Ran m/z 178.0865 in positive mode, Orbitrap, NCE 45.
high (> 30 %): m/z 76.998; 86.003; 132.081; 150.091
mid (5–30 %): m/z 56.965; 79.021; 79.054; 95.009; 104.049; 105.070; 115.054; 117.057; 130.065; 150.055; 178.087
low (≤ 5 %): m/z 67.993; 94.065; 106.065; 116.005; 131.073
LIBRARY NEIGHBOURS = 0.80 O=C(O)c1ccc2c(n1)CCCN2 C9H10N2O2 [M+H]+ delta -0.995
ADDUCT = [M+H]+
FORMULA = C10H11NO2
PRECURSOR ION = C10H12NO2+
FRAGMENTS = 150.091 C9H12NO+, 150.055 C8H8NO2+, 132.081 C9H10N+, 130.065 C9H8N+, 117.057 C8H7N+, 115.054 C9H7+, 104.049 C7H6N+, 94.065 C6H8N+
SMILES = O=C(O)c1ccc2c(n1)CCCC2
